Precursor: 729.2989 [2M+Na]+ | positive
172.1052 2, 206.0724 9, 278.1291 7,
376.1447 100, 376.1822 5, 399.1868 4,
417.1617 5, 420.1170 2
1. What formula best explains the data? C20H20FN3O2
2. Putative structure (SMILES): O=C(NC(CCCO)c1ccccc1)c1c[nH]nc1-c1ccccc1F
3. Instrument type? Bruker timsTOF Pro 2
4. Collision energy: 60 eV
5. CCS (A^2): 261.8
